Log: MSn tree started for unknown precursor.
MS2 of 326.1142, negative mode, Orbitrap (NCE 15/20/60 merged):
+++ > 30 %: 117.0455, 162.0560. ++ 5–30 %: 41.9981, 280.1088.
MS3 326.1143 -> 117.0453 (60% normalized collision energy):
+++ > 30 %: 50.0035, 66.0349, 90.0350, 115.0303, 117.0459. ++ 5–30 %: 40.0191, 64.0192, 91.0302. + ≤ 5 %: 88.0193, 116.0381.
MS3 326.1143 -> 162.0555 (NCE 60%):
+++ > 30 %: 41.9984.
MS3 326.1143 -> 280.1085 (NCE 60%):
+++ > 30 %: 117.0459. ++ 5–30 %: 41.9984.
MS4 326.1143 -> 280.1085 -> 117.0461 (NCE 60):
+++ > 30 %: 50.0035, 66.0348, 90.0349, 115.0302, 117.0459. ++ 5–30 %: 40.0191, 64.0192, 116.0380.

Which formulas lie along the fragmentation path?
C17H16N3O4- -(C10H11NO4)-> C7H5N2-
C17H16N3O4- -(C8H8N2O2)-> C9H8NO2-
C17H16N3O4- -(CH2O2)-> C16H14N3O2- -(C9H9NO2)-> C7H5N2-
{"adduct": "[M+HCOO]-", "formula": "C16H15N3O2", "smiles": "N#Cc1ccc(NC(=O)NCC(O)c2ccccc2)cc1"}
